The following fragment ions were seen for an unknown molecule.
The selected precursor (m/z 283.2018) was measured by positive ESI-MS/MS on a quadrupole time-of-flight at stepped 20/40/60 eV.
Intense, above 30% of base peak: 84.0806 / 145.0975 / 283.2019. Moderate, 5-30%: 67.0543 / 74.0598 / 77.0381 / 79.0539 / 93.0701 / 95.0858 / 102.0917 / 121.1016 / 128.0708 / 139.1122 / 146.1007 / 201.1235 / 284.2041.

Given [M+H]+, one obtains M = 283.2018 - 1.0073 = 282.1945 Da.
Mass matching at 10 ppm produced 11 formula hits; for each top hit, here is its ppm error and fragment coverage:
C15H26N2O3 +0.6 ppm, 92%
C9H27N6O2P +4.3 ppm, 58%
C8H23FN8O2 +6.1 ppm, 58%
C13H23FN6 -8.1 ppm, 36%
Taking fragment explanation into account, C15H26N2O3 ranks highest (+0.6 ppm; RDBE 4).
Explaining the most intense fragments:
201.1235 C9H17N2O3+, loss of C6H10
145.0975 C6H13N2O2+, loss of C9H14O
139.1122 C9H15O+, loss of C6H12N2O2
128.0708 C6H10NO2+, loss of C9H17NO
84.0806 C5H10N+, loss of C10H17NO3; tetrahydropyridinium (piperidine type)
Match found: C15H26N2O3 / C1(O)CCCN(C(=O)NC2CCOC3(CCCC3)C2)C1
